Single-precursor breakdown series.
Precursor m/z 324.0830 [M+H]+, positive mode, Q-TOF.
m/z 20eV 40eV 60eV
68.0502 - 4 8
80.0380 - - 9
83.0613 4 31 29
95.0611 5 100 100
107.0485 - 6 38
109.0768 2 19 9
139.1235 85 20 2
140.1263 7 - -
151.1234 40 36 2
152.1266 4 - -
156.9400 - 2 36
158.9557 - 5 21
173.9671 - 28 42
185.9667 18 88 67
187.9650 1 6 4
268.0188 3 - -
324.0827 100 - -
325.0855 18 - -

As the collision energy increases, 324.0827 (C13H19BrN5+) gives way to 95.0611 (C5H7N2+) as the dominant ion.
1. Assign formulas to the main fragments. 185.9667 C5H5BrN3+; 173.9671 C4H5BrN3+; 158.9557 C4H4BrN2+; 156.9400 C4H2BrN2+; 151.1234 C9H15N2+; 139.1235 C8H15N2+; 109.0768 C6H9N2+; 107.0485 C5H5N3+
2. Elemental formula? C13H18BrN5
3. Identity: 5-bromo-N-[(1-butyl-3-methyl-1H-pyrazol-4-yl)methyl]pyrimidin-2-amine
4. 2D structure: CCCCn1cc(CNc2ncc(Br)cn2)c(C)n1
